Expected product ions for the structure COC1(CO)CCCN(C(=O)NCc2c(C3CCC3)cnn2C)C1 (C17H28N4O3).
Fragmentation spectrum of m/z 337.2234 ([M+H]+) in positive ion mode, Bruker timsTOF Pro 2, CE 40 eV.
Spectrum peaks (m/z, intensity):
data <- data.frame(moz = c(80.0491, 83.0606, 84.0807, 93.0573, 94.0653, 95.0602, 96.0809, 109.0763, 112.0759, 114.0918, 121.0764, 137.1079, 138.0670, 140.0713, 142.0865, 149.1079, 150.0665, 154.0861, 164.0827, 192.1137),
  i = c(3, 6, 17, 6, 8, 6, 46, 19, 8, 36, 88, 100, 7, 27, 30, 35, 3, 5, 30, 83))
Ion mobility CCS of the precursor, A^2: 183.0
